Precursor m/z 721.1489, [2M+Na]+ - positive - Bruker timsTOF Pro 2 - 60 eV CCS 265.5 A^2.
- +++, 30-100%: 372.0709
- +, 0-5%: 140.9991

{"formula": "C17H19NO3S2", "groups": "amide, sulfone, benzene ring, thiophene", "smiles": "Cc1ccc(CN(C(=O)c2cccs2)C2CCS(=O)(=O)C2)cc1", "name": "N-(1,1-dioxo-1lambda6-thiolan-3-yl)-N-[(4-methylphenyl)methyl]thiophene-2-carboxamide"}
